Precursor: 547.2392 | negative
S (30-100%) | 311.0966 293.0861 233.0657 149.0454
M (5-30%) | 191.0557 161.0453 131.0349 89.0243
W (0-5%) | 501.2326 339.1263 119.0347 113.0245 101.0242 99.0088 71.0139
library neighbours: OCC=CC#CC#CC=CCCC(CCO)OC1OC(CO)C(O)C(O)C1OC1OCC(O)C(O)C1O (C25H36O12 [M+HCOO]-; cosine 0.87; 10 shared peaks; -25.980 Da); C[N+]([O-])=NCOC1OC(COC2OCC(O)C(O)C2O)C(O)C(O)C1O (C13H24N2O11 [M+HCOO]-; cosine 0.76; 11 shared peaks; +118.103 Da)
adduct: [M+HCOO]-
formula: C24H38O11
name: Salvionoside B
smiles: CC1=CC(=O)CC(C)(C)C1C=CC(C)OC1OC(CO)C(O)C(O)C1OC1OCC(O)(CO)C1O
instrument: Orbitrap ID-X
collision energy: NCE 15
